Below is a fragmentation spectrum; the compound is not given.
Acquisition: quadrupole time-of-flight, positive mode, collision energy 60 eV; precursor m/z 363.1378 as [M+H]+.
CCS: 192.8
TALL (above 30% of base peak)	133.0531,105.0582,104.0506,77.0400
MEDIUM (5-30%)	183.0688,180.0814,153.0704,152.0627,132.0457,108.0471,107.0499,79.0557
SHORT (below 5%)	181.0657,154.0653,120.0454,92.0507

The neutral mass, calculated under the [M+H]+ assumption, is 363.1378 - 1.0073 = 362.1305 Da.
formula_candidates=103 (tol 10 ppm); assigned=C18H22N2O4S; error=+1.4 ppm; rdbe=9
Fragment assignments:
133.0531 C8H7NO+, loss of C10H16NO3S
107.0499 C7H7O+, loss of C11H16N2O3S
105.0582 C7H7N+, loss of C11H16NO4S
104.0506 C7H6N+, loss of C11H17NO4S
77.0400 C6H5+, loss of C12H18N2O4S; phenyl
Likely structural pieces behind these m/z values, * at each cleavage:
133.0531 *CC(=O)Nc1ccc(*)cc1
107.0499 *COc1ccccc1
77.0400 *c1ccccc1
What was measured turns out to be c1(S(=O)(=O)N(C)C(C)C)ccc(NC(=O)COc2ccccc2)cc1, i.e. C18H22N2O4S.
